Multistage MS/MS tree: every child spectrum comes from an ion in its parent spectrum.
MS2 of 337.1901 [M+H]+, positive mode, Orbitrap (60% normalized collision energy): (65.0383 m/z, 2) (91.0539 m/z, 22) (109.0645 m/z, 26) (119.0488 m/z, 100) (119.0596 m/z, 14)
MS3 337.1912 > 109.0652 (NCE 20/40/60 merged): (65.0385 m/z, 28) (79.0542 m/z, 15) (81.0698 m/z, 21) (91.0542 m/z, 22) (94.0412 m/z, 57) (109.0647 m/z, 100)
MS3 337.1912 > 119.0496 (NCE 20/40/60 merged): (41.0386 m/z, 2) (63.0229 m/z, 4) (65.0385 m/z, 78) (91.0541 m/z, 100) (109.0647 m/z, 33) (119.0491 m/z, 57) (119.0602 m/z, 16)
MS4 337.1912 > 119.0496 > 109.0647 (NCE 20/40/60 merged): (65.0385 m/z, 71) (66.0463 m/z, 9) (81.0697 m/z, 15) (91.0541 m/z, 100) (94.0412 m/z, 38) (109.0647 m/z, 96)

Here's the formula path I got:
C21H25N2O2+ -(C13H18N2O)-> C8H7O+
{"formula": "C21H24N2O2", "smiles": "Cc1cccc(C(=O)N2CCCN(C(=O)c3cccc(C)c3)CC2)c1"}
